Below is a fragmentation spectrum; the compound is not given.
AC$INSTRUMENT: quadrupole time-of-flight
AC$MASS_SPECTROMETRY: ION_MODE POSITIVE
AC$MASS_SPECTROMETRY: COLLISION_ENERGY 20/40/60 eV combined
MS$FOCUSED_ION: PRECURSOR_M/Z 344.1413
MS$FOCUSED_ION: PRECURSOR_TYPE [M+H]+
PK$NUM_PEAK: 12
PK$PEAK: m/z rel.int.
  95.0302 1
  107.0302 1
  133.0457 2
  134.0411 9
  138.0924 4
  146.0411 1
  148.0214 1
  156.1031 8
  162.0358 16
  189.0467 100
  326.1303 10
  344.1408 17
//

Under [M+H]+, neutral M equals 344.1413 - 1.0073 = 343.1340 Da.
Got 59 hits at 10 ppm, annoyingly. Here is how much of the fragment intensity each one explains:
C11H18FN9OS +0.3 ppm, 100%
C15H19F2N3O4 -1.0 ppm, 100%
C10H20ClF2N7O2 +1.5 ppm, 100%
C18H18FN3O3 +2.3 ppm, 100%
C13H18F5N3O2 +6.1 ppm, 100%
Fragment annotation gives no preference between C18H18FN3O3 and C15H19F2N3O4; C18H18FN3O3 is the formula (+2.3 ppm, RDBE 11).
Diagnostic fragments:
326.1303 C18H17FN3O2+, loss of water (H2O)
189.0467 C10H6FN2O+, loss of C8H13NO2
156.1031 C8H14NO2+, loss of C10H5FN2O
Rough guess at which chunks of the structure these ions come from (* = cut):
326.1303 *C(=O)C1CC12CCN(C(=O)c1c[nH]nc1-c1ccc(F)cc1)CC2
189.0467 *C(=O)c1c[nH]nc1-c1ccc(F)cc1
156.1031 *N1CCC2(CC1)CC2C(=O)O
The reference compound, O=C(O)C1CC12CCN(C(=O)c1c[nH]nc1-c1ccc(F)cc1)CC2, has the formula C18H18FN3O3.
